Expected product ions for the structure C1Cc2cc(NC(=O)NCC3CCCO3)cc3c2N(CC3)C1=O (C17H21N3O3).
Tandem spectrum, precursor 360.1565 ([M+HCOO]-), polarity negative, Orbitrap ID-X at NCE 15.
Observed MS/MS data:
[44.9976,100%]
[187.0873,9%] C11H11N2O-
[314.1510,86%] C17H20N3O3-
[360.1570,8%]
